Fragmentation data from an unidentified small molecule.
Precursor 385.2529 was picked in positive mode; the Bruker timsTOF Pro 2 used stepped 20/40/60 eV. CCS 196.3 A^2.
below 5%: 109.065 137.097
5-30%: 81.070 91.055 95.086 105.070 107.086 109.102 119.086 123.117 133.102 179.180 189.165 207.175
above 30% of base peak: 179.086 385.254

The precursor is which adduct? [M+H]+. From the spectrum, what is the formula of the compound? C20H36N2O3S. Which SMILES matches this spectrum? CCC(C)(C)C1CCC2(CC1)CC2C(=O)N1CCCN(S(C)(=O)=O)CC1.
